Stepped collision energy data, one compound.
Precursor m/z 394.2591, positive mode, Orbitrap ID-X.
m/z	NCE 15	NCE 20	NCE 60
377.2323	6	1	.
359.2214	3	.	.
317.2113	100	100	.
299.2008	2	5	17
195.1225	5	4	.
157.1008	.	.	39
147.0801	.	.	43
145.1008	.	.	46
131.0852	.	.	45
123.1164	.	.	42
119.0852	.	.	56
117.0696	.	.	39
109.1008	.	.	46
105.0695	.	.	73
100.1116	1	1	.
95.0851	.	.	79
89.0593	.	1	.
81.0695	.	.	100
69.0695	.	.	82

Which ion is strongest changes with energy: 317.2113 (C20H29O3+) at the low end, 81.0695 (C6H9+) at the high end.
adduct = [M+NH4]+
formula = C22H32O5
class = Prenol lipids / Diterpenoids
np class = Terpenoids > Diterpenoids
smiles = CC(=O)OCC(=CC(=O)O)CCC1C(C=O)=CCC2C(C)(C)CCCC12C
